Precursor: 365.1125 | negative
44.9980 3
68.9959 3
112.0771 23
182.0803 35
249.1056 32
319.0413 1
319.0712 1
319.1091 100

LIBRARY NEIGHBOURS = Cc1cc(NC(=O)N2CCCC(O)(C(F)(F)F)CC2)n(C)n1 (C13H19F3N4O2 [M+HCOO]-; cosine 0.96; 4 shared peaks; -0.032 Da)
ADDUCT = [M+HCOO]-
FORMULA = C14H16F4N2O2
FRAGMENTS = 319.1091 C14H15F4N2O2-; 182.0803 C7H11F3NO-; 112.0771 C6H10NO-
SMILES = O=C(Nc1cccc(F)c1)N1CCC(C(O)C(F)(F)F)CC1
INSTRUMENT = Orbitrap ID-X
COLLISION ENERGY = 20% (normalized)
